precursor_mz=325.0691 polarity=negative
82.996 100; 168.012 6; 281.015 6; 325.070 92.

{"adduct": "[M-H]-", "formula": "C14H18N2O3S2", "groups": "methoxy; aniline nitrogen; sulfonamide; benzene ring; thiophene", "smiles": "c1(NCc2cccs2)ccc(S(=O)(=O)N(C)C)c(OC)c1", "instrument": "Bruker timsTOF Pro 2", "collision_energy": "20/40/60 eV combined", "ccs": "176.6"}
